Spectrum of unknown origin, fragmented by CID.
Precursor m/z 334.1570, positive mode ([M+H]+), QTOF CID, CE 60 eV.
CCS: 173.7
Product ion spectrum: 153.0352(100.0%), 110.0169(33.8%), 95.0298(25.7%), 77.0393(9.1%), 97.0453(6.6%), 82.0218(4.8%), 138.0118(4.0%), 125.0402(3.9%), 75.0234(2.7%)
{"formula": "C17H20FN3O3", "smiles": "Fc1cc(OC)ccc1C(=O)NC1CCC(Cc2nnc(C)o2)C1", "name": "2-fluoro-4-methoxy-N-[(1S,3R)-3-[(5-methyl-1,3,4-oxadiazol-2-yl)methyl]cyclopentyl]benzamide"}
